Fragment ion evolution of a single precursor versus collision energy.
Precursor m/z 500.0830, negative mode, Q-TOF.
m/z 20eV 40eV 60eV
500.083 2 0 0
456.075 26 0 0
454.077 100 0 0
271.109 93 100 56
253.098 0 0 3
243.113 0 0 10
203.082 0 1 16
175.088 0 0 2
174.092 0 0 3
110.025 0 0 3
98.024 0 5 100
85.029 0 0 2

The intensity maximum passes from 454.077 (C22H21BrN3O3-) at low energy to 98.024 (C4H4NO2-) at high energy.
adduct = [M+HCOO]-
fragments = 454.077 C22H21BrN3O3-, 271.109 C15H15N2O3-, 203.082 C11H11N2O2-, 98.024 C4H4NO2-
formula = C22H22BrN3O3
smiles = O=C(NCc1cccc(NC(=O)C2CC2)c1)C1CC(=O)N(c2ccc(Br)cc2)C1
